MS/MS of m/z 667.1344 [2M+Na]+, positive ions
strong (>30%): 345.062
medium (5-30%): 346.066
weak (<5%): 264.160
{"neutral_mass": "322.0720", "formula": "C15H15ClN2O4", "instrument": "Bruker timsTOF Pro 2", "collision_energy": "20 eV", "ccs": "234.5"}
